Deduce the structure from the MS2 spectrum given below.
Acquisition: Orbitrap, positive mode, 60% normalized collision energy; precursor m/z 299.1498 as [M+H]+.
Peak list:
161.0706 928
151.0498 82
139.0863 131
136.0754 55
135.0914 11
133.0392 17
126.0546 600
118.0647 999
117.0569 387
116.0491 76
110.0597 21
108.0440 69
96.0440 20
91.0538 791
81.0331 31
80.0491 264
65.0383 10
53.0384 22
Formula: C16H18N4O2
Smiles: CN(Cc1cccc(=O)[nH]1)C(=O)Nc1cccc(C2CC2)n1
Name: 1-(6-cyclopropylpyridin-2-yl)-3-methyl-3-[(6-oxo-1,6-dihydropyridin-2-yl)methyl]urea
